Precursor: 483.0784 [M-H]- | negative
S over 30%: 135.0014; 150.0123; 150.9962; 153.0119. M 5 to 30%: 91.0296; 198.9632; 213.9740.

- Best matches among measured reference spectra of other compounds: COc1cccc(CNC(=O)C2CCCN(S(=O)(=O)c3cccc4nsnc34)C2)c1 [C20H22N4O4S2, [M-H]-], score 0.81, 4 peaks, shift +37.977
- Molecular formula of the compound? C20H19F3N4O3S2
- Elemental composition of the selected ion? C20H18F3N4O3S2-
- Structural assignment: O=C(NCc1cccc(C(F)(F)F)c1)C1CCN(S(=O)(=O)c2cccc3nsnc23)CC1
- Instrument: Orbitrap ID-X
- CE: 60% (normalized)
